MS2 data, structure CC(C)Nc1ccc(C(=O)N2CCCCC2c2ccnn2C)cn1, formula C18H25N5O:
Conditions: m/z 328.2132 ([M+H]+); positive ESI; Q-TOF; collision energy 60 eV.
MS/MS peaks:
66.0344/7
83.0609/8
93.0452/29
121.0401/100
163.0870/16
